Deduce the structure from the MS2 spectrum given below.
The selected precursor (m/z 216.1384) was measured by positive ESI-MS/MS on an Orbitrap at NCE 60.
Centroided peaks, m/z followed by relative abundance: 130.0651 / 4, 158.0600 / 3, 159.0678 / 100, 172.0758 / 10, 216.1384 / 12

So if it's [M+H]+, the molecule itself is 216.1384 - 1.0073 = 215.1311 Da.
The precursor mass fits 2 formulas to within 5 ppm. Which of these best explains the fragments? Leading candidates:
C14H17NO +0.5 ppm, 100%
C11H18FNO2 -4.8 ppm, 0%
Of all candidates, C14H17NO explains the product ions best (+0.5 ppm, RDBE 7).
Observed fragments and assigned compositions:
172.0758 C11H10NO+, loss of C3H8
159.0678 C10H9NO+, loss of C4H9
158.0600 C10H8NO+, loss of C4H10
130.0651 C9H8N+, loss of C5H10O
Fragments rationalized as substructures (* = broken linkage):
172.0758 *CCc1cc(=O)c2ccccc2[nH]1
159.0678 *Cc1cc(=O)c2ccccc2[nH]1
158.0600 *Cc1cc(=O)c2ccccc2[nH]1
The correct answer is 2-Pentyl-1H-quinolin-4-one, C14H17NO, SMILES CCCCCc1cc(=O)c2ccccc2[nH]1.
Ontology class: Quinolines and derivatives
